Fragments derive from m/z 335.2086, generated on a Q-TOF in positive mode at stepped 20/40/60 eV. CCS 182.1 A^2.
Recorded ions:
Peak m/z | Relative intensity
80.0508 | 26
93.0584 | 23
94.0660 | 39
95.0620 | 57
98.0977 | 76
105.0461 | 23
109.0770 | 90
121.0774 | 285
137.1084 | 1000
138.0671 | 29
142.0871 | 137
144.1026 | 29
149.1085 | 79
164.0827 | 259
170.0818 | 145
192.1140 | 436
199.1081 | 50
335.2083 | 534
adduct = [M+H]+
formula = C17H26N4O3
smiles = CC1CC(C(=O)O)CN(C(=O)NCc2c(C3CCC3)cnn2C)C1
